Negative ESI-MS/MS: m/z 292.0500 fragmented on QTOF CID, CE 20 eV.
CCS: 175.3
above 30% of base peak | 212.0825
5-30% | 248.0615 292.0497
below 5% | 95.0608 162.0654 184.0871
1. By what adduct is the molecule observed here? [M-H]-
2. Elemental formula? C13H12ClN3O3
3. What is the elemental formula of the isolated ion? C13H11ClN3O3-
4. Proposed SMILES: C(=O)(O)c1cc(NC(=O)c2cc(C)nn2C)ccc1Cl
